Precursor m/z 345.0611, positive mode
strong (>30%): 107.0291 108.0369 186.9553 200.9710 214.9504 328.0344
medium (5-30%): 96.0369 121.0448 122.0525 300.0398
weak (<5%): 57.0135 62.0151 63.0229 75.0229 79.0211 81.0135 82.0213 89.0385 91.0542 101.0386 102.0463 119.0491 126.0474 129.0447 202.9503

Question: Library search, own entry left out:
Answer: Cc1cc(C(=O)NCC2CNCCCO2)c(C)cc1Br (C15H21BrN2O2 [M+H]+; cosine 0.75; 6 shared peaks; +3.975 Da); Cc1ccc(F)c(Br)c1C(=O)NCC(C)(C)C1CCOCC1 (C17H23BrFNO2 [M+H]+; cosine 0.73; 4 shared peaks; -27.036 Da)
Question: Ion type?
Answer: [M+H]+
Question: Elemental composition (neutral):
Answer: C14H18BrFN2O2
Question: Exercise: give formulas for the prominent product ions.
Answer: 328.0344 C14H16BrFNO2+; 300.0398 C13H16BrFNO+; 214.9504 C8H5BrFO+; 186.9553 C7H5BrF+; 121.0448 C8H6F+; 108.0369 C7H5F+; 107.0291 C7H4F+
Question: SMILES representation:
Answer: Cc1c(Br)cc(F)cc1C(=O)N(CC(N)=O)CC(C)C
Question: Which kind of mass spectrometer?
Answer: Orbitrap ID-X, MSn scans merged into one pseudo-MS2
Question: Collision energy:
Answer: NCE 15/20/40/60 merged
